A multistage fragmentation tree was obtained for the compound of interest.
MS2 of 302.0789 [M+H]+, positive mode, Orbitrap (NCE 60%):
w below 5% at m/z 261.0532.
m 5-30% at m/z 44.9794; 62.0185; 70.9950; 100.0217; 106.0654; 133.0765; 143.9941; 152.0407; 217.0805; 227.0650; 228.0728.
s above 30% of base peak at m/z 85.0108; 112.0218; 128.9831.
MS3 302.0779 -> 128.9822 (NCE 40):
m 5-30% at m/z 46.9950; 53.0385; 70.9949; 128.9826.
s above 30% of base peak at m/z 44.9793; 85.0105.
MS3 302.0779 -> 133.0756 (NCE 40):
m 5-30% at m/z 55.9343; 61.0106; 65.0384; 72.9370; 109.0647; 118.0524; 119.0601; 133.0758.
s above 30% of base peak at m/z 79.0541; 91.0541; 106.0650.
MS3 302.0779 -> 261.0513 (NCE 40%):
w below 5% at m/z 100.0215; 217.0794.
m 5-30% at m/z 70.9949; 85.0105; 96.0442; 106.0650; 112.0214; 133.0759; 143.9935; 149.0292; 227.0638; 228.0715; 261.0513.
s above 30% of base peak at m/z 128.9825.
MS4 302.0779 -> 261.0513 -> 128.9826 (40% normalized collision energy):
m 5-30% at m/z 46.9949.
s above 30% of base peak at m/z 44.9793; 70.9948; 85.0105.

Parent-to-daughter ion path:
C15H16N3S2+ -(C2H3N)-> C13H13N2S2+
formula: C15H15N3S2
smiles: Cc1ccc(Nc2nc(-c3sc(C)nc3C)cs2)cc1
